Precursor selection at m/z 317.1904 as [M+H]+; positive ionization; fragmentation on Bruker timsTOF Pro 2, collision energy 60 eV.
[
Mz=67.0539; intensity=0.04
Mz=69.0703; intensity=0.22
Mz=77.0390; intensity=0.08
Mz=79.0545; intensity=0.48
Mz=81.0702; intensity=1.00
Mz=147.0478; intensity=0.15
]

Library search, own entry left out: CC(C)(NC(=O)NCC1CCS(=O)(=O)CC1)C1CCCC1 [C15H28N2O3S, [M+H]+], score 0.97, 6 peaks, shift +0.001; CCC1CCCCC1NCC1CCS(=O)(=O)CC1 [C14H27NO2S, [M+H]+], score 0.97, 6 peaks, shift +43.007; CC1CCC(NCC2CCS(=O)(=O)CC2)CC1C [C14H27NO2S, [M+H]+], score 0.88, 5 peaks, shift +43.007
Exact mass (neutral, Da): 316.1821
Which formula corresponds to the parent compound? C15H28N2O3S
Propose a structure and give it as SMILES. CC(C)N(CC1CCC1)C(=O)NCC1CCS(=O)(=O)CC1
